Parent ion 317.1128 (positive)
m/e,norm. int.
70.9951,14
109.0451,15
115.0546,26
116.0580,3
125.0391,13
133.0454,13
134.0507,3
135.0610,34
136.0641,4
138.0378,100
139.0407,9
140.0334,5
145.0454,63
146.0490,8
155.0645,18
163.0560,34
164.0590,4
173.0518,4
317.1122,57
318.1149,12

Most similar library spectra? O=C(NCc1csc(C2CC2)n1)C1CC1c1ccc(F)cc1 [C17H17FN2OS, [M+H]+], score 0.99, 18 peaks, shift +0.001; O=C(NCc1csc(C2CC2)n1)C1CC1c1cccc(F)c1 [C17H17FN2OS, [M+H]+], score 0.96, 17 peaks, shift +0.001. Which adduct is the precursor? [M+H]+. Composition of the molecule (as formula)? C17H17FN2OS. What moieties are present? amide, benzene ring, thiazole, aryl fluoride. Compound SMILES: O=C(NCc1csc(C2CC2)n1)C1CC1c1ccccc1F. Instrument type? Bruker timsTOF Pro 2. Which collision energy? 20/40/60 eV combined. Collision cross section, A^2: 175.6.
